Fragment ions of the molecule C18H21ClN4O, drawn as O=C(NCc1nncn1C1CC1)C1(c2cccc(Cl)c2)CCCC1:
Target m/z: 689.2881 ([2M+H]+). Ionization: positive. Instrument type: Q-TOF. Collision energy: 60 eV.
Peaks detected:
+++, above 30% of base peak: 139.098 179.063 345.148 | ++, 5-30%: 110.072 122.072 125.016
